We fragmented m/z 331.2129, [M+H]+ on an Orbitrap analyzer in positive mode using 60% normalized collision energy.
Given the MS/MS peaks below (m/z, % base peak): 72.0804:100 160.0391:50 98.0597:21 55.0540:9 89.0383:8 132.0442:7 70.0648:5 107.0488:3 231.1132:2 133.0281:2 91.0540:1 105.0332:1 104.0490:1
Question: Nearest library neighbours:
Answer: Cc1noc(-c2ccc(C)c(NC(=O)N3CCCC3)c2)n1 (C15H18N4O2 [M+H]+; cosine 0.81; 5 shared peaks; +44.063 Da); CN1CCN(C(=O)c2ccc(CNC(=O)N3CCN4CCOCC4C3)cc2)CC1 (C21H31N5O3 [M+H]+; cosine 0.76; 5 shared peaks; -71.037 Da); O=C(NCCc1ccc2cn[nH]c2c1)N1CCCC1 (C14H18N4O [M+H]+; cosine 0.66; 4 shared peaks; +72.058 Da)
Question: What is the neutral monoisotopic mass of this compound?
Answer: 330.2056
Question: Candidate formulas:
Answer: C18H26N4O2 (+0.1 ppm), C18H34OS2 (+1.6 ppm), C11H26N10S (-1.9 ppm), C13H29F3N4S (-2.7 ppm), C13H27ClN8 (+2.7 ppm); 13 CHNOPSFCl formulas within 5 ppm
Question: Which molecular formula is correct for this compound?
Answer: C18H26N4O2
Question: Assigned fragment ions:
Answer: 160.0391 C9H6NO2+, 98.0597 C5H8NO+, 72.0804 C4H10N+
Question: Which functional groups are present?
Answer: amide; tertiary amine; urea; benzene ring; piperazine; pyrrolidine
Question: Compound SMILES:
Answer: CN1CCN(C(=O)c2ccc(CNC(=O)N3CCCC3)cc2)CC1
